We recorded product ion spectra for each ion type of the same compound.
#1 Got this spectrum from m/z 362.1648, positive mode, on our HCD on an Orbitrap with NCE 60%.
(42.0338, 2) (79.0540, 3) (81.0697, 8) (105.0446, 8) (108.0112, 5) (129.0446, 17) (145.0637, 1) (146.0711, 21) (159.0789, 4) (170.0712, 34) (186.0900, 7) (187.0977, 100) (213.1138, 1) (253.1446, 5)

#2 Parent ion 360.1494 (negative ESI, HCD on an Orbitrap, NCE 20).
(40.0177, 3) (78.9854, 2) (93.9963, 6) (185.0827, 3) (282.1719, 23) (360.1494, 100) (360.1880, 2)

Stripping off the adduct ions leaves 361.1575 from 362.1648 as [M+H]+; 361.1567 from 360.1494 as [M-H]-.
- Which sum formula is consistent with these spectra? C17H23N5O2S
- Annotate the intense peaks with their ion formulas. from the [M+H]+ precursor, 187.0977 C10H11N4+, 170.0712 C10H8N3+, 146.0711 C8H8N3+, 129.0446 C8H5N2+, 105.0446 C6H5N2+
- Structure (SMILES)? Cc1nc(NC2CCCC2CNS(C)(=O)=O)cc(-c2ccccn2)n1
